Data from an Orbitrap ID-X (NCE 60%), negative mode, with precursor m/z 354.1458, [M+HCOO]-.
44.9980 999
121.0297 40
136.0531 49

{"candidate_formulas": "C18H19N3O2 (-0.4 ppm), C13H20ClN7 (+2.3 ppm), C13H22F3N3S (-3.4 ppm), C12H25Cl2N5 (-3.6 ppm), C15H20FN3O3 (-4.1 ppm); 14 CHNOPSFCl formulas within 5 ppm", "formula": "C18H19N3O2", "precursor_ion": "C19H20N3O4-", "fragments": "136.0531 C8H8O2-; 121.0297 C7H5O2-", "groups": "methoxy, benzene ring", "smiles": "COc1ccc(CCNc2cnc3ccccc3n2)cc1OC"}
